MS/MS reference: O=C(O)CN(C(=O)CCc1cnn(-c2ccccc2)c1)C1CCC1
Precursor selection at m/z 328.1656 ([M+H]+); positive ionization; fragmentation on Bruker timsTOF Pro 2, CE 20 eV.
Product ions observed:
+++ (over 30%):
328.1658 [C18H22N3O3+],130.0871 [C6H12NO2+],199.0874 [C12H11N2O+],157.0768 [C10H9N2+]
++ (5 to 30%):
217.0981 [C12H13N2O2+],88.0404 [C3H6NO2+]
+ (up to 5%):
274.1189 [C14H16N3O3+],84.0819 [C5H10N+]
